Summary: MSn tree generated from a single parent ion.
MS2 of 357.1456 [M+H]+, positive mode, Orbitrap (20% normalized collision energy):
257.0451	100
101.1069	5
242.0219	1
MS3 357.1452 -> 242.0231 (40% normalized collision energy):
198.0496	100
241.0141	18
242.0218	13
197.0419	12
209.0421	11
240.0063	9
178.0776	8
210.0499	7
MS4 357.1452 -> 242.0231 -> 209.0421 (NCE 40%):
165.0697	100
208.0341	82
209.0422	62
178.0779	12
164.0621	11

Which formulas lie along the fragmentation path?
C20H25N2S2+ -(C6H15N2)-> C14H10S2+ -(HS)-> C14H9S+
formula: C20H24N2S2
class: Benzothiepins / Dibenzothiepins
smiles: C1c2ccccc2Sc2ccc(SC)cc2C1N1CCN(C)CC1
